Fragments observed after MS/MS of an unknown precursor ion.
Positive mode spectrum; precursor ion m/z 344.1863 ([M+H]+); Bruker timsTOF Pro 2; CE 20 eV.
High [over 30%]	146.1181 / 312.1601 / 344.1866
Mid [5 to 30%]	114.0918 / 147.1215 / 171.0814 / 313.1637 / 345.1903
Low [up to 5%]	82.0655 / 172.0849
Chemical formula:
C20H25NO4
Which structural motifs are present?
amide, methoxy, benzene ring, pyrrolidine
Give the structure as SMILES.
COCC1CC(OC)CN1C(=O)Cc1cccc2ccc(OC)cc12
